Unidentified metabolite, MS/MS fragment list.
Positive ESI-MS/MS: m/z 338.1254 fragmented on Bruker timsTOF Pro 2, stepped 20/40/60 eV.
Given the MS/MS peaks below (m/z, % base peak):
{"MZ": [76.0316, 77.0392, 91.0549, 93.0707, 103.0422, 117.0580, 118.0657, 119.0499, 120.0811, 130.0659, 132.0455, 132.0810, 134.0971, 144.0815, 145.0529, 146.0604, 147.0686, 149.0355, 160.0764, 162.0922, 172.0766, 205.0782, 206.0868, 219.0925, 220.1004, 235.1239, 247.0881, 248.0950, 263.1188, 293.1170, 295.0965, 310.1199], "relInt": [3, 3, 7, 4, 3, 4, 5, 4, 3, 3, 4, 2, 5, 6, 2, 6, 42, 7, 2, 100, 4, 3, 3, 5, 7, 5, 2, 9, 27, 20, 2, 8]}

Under [M+H]+, neutral M equals 338.1254 - 1.0073 = 337.1181 Da.
Accurate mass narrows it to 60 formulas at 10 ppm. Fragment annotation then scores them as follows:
C17H15N5O3 +1.9 ppm, 98%
C13H19F3N3O2P +4.2 ppm, 97%
C11H16N9O2P +4.9 ppm, 97%
Top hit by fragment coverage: C17H15N5O3 [+1.9 ppm, RDBE 13]
Main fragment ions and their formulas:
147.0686 C7H7N4+, loss of C10H9NO3
146.0604 C9H8NO+, loss of C8H8N4O2
132.0455 C8H6NO+, loss of C9H10N4O2
118.0657 C8H8N+, loss of C9H8N4O3
91.0549 C7H7+, loss of C10H9N5O3
Rough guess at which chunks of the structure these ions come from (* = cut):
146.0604 *C(=O)N(C)c1cccc(C)c1
118.0657 *N(C)c1cccc(C)c1
91.0549 *c1cccc(C)c1
Here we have N-methyl-N-(3-methylphenyl)-1-(3-nitrophenyl)-1H-1,2,3-triazole-4-carboxamide, C17H15N5O3, whose SMILES is c1ccc(-n2cc(C(=O)N(C)c3cccc(C)c3)nn2)cc1[N+](=O)[O-].
